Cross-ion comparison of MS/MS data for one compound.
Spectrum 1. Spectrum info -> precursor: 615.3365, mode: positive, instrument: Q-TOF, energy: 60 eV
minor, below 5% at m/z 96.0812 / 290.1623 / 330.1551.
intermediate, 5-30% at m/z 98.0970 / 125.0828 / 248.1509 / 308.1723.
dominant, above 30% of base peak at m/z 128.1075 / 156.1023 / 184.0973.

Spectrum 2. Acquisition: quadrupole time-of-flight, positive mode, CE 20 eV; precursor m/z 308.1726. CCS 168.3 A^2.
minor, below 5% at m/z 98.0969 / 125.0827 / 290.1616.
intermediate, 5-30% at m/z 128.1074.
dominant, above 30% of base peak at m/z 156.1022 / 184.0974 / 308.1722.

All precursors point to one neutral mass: 307.1646 from 615.3365 as [2M+H]+, 307.1653 from 308.1726 as [M+H]+.
FORMULA: C14H21N5O3
FRAGMENTS: from the [2M+H]+ precursor, 308.1723 C14H22N5O3+, 184.0973 C9H14NO3+, 156.1023 C8H14NO2+, 128.1075 C7H14NO+, 98.0970 C6H12N+
SMILES: COC1CCCCN(CC(=O)N2CCn3cnnc3C2)C1=O
NAME: 3-methoxy-1-(2-oxo-2-{5H,6H,7H,8H-[1,2,4]triazolo[4,3-a]pyrazin-7-yl}ethyl)azepan-2-one
